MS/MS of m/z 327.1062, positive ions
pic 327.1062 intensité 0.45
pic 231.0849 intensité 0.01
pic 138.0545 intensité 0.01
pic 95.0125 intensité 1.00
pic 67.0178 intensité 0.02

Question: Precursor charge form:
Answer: [M+H]+
Question: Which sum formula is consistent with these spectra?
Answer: C14H13F3N4O2
Question: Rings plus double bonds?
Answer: 9
Question: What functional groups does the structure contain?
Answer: amide; piperazine; furan; trifluoromethyl
Question: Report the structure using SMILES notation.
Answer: O=C(c1ccoc1)N1CCN(c2ccc(C(F)(F)F)nn2)CC1
Question: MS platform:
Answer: Orbitrap ID-X
Question: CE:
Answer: stepped or merged NCE 20/30/60
